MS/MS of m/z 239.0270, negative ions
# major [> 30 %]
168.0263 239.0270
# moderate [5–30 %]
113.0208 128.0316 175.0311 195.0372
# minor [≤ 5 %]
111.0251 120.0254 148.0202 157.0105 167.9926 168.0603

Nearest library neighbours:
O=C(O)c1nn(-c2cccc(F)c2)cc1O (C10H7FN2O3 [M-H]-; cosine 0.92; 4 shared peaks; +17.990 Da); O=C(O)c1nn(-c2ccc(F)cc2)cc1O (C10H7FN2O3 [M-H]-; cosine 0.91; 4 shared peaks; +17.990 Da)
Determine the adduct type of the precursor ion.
[M-H]-
Neutral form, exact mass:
240.0346
Neutral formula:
C10H6F2N2O3
Formula, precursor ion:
C10H5F2N2O3-
Which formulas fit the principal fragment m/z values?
195.0372 C9H5F2N2O-, 175.0311 C9H4FN2O-, 113.0208 C6H3F2-
Which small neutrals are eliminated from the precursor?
CO2 (carbon dioxide) to 195.0372
Best-matching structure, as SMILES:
O=C(O)c1nn(-c2ccc(F)cc2F)cc1O
MS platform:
Orbitrap ID-X
CE:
NCE 20%
